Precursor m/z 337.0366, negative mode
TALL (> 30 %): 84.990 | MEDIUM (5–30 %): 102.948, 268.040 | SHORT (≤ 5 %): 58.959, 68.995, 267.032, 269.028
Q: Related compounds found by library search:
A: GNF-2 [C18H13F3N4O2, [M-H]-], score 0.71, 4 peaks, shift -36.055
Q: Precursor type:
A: [M-H]-
Q: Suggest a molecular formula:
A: C16H10ClF3N2O
Q: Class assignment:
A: Quinolines and derivatives / Aminoquinolines and derivatives
Q: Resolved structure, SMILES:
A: FC(F)(F)Oc1ccc(Nc2ccc3cccc(Cl)c3n2)cc1
Q: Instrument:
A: Orbitrap ID-X
Q: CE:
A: NCE 60%
